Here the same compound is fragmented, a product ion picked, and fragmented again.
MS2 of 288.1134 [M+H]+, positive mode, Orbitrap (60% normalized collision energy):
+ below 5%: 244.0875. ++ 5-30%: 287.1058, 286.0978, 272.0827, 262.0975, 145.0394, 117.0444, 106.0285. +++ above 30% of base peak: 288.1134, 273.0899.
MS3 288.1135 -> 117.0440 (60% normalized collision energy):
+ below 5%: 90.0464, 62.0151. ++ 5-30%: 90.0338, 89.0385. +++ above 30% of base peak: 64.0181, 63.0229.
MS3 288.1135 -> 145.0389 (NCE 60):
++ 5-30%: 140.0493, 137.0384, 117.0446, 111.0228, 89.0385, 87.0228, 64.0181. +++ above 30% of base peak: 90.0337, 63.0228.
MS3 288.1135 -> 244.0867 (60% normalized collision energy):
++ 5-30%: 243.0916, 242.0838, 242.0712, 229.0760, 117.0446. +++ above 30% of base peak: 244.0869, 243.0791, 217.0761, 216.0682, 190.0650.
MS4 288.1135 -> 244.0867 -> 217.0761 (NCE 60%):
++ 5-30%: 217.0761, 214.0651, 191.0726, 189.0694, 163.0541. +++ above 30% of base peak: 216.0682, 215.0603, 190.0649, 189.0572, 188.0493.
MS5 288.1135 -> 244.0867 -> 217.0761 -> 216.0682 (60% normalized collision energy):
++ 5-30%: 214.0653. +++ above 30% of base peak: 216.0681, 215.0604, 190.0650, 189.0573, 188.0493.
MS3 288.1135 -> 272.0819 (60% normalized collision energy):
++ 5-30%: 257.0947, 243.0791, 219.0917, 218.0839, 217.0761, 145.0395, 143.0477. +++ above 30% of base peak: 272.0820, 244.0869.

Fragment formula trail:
C18H14N3O+ -(C11H9NO)-> C7H5N2+
C18H14N3O+ -(C10H9N)-> C8H5N2O+
C18H14N3O+ -(C2H4O)-> C16H10N3+ -(CHN)-> C15H9N2+ -(H)-> C15H8N2+
C18H14N3O+ -(CH4)-> C17H10N3O+
So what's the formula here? C18H13N3O
Any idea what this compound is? Parvine
Structure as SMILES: O=c1c2cnccc2cc2n1CCc1c-2[nH]c2ccccc12
Taxonomic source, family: Rubiaceae
